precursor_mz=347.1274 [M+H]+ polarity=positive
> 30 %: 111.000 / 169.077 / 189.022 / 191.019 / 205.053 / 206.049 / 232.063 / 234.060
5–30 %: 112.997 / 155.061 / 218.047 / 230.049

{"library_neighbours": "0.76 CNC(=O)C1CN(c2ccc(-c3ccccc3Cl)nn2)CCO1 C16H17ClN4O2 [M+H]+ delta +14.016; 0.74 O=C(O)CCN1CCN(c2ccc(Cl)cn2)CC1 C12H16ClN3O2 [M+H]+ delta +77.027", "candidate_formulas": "C14H22N2O6S (+0.8 ppm), C17H19ClN4O2 (+1.4 ppm), C18H14N6O2 (+6.6 ppm), C13H15ClN10 (+9.1 ppm); 88 CHNOPSFCl formulas within 10 ppm", "formula": "C17H19ClN4O2", "fragments": "232.063 C12H11ClN3+, 230.049 C12H9ClN3+, 218.047 C11H9ClN3+, 206.049 C10H9ClN3+, 189.022 C10H6ClN2+, 155.061 C10H7N2+, 111.000 C6H4Cl+", "smiles": "CC(=O)NCC1CN(c2ccc(-c3ccccc3Cl)nn2)CCO1", "name": "N-({4-[6-(2-chlorophenyl)pyridazin-3-yl]morpholin-2-yl}methyl)acetamide", "instrument": "Bruker timsTOF Pro 2", "collision_energy": "60 eV", "ccs": "181.3"}
